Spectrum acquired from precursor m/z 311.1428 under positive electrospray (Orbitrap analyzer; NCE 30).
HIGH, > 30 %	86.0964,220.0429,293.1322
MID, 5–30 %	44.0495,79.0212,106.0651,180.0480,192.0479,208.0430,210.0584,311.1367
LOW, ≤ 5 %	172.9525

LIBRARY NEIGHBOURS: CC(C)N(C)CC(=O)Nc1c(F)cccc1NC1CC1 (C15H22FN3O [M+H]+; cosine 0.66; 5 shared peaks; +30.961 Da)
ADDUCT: [M+H]+
NEUTRAL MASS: 310.1351
FORMULA: C15H22N2O3S
SMILES: C(=O)(CNCCCC)Nc1sc2c(c1C(=O)O)CCCC2
